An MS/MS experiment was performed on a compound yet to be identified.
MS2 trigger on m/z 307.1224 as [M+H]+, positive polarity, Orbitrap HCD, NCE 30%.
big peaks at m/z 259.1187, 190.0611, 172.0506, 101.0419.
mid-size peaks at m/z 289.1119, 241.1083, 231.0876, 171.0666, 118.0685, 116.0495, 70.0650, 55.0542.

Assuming [M+H]+, what neutral mass results? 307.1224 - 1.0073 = 306.1151 Da.
21 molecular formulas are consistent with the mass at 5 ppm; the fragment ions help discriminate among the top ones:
C14H18N4O2S +0.3 ppm, 100%
C11H22ClF3N2S +2.3 ppm, 36%
C9H21F3N4S2 -2.8 ppm, 23%
C9H19ClN8S +3.0 ppm, 40%
C14H18N4O2S explains m/z 289.1119 as C14H17N4OS+, a fragment for which C9H19ClN8S has no subformula.
In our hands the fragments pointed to C14H18N4O2S: +0.3 ppm, RDBE 8.
What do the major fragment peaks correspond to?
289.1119 C14H17N4OS+, loss of water (H2O)
259.1187 C13H15N4O2+, loss of methanethiol (CH4S)
241.1083 C13H13N4O+, loss of CH6OS
231.0876 C11H11N4O2+, loss of C3H8S
172.0506 C9H6N3O+, loss of C5H13NOS
171.0666 C9H7N4+, loss of C5H12O2S
101.0419 C5H9S+, loss of C9H10N4O2
70.0650 C4H8N+, loss of C10H11N3O2S
55.0542 C4H7+, loss of C10H12N4O2S
Pieces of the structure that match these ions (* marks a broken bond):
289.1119 *CC(CCSC)NC(=O)c1cc(-c2ccccn2)n[nH]1
259.1187 *CCC(CO)NC(=O)c1cc(-c2ccccn2)n[nH]1
241.1083 *CCC(C*)NC(=O)c1cc(-c2ccccn2)n[nH]1
231.0876 *C(CO)NC(=O)c1cc(-c2ccccn2)n[nH]1
Everything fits CSCCC(CO)NC(=O)c1cc(-c2ccccn2)n[nH]1, a C14H18N4O2S molecule.
